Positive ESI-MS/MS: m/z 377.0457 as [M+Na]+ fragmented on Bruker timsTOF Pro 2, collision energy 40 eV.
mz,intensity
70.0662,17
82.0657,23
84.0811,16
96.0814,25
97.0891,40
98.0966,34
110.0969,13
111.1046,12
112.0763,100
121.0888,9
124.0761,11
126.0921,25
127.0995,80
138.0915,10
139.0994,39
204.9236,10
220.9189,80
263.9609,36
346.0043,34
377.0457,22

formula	C15H19BrN2O3
smiles	COCC1(C(N)=O)CCCN1C(=O)c1cccc(C)c1Br
name	1-(2-bromo-3-methylbenzoyl)-2-(methoxymethyl)pyrrolidine-2-carboxamide
